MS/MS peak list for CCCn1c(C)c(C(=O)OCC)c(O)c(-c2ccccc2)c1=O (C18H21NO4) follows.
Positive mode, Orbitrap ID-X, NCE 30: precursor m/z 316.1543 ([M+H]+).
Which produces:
strong (>30%): 270.1135 [C16H16NO3+]
medium (5-30%): 316.1548 [C18H22NO4+] 288.1246 [C16H18NO4+] 242.1184 [C15H16NO2+] 228.0662 [C13H10NO3+] 186.1284 [C13H16N+] 112.1124
weak (<5%): 214.1239 [C14H16NO+] 213.0559 [C13H9O3+]
